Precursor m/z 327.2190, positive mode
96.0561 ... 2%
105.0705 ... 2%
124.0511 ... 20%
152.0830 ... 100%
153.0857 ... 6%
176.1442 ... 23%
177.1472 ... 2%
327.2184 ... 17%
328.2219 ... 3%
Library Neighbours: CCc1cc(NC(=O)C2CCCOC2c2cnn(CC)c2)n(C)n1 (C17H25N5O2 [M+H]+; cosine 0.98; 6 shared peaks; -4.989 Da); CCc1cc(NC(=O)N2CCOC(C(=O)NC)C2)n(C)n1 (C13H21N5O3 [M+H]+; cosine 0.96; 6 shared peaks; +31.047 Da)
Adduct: [M+H]+
Candidate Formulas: C16H27FN4O2 (-0.2 ppm), C17H31N2O2P (-1.8 ppm), C9H27FN10S (-2.3 ppm), C18H31ClN2O (-2.4 ppm), C19H26N4O (+3.3 ppm); 19 CHNOPSFCl formulas within 10 ppm
Formula: C19H26N4O
Rdbe: 9
Groups: urea; benzene ring; piperidine; pyrazole
Smiles: CCc1cc(NC(=O)N2CCC(c3ccccc3C)CC2)n(C)n1
Instrument: Bruker timsTOF Pro 2
Collision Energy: stepped 20/40/60 eV
Ccs: 191.8
